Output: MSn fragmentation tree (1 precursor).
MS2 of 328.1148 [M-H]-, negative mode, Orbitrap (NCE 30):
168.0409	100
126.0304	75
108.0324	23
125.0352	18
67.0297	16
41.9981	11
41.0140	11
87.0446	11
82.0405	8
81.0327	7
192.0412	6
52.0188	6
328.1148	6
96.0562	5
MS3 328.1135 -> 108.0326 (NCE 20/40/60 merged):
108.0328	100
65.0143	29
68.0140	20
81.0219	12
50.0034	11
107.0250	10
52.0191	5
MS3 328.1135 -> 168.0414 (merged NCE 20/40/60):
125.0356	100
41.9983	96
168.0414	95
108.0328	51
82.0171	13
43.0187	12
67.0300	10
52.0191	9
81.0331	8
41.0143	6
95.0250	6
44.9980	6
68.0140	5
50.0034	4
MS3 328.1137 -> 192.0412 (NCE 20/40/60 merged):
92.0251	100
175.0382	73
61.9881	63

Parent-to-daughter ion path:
C13H18N3O7- -(C8H14NO6)-> C5H4N2O-
C13H18N3O7- -(C7H12O4)-> C6H6N3O3-
C13H18N3O7- -(C5H12O4)-> C8H6N3O3-
Empirical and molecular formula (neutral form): C13H19N3O7. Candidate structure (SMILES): CC(C)C(=O)OCC1OC(n2ccc(NO)nc2=O)C(O)C1O.
